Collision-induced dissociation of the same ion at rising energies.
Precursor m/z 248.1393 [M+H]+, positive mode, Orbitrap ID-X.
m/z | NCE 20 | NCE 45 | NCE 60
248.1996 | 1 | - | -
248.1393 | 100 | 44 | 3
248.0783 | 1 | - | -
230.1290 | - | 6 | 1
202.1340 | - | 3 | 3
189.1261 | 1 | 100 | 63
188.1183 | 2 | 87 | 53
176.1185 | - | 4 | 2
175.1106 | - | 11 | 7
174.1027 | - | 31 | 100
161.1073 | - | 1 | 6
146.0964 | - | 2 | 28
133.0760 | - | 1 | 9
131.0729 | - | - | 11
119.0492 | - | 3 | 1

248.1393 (C13H18N3O2+) is most intense at low collision energy but is overtaken by 174.1027 (C10H12N3+) at high collision energy.
Fragments: 189.1261 C11H15N3+, 188.1183 C11H14N3+, 174.1027 C10H12N3+
Formula: C13H17N3O2
Smiles: Cc1nc2c(c(C)nn2C)c(C)c1CCC(=O)O
